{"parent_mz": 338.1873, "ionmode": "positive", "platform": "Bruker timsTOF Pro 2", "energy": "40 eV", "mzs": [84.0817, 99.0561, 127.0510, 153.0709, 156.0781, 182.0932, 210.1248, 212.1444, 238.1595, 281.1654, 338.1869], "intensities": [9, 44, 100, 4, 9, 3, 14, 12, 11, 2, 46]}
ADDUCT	[M+H]+
FORMULA	C20H23N3O2
GROUPS	imide, tertiary amine, urea, benzene ring, piperidine
SMILES	O=C1CNC(=O)N1CCN1CCC(c2cccc3ccccc23)CC1
